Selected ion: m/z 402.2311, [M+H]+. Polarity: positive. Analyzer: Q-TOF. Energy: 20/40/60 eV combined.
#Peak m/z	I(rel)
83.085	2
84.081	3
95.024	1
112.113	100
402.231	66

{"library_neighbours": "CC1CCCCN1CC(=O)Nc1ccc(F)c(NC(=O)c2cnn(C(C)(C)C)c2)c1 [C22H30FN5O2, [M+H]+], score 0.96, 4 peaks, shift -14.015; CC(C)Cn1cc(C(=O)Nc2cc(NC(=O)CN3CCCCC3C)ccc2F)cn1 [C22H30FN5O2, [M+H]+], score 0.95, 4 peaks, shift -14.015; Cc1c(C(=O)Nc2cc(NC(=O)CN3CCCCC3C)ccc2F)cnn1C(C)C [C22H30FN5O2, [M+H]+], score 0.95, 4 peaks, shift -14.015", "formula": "C21H28FN5O2", "fragments": "112.113 C7H14N+", "groups": "amide, tertiary amine, benzene ring, piperidine, pyrazole, aryl fluoride", "smiles": "CC1CCCCN1CC(=O)Nc1ccc(F)c(NC(=O)c2cnn(C(C)C)c2)c1"}
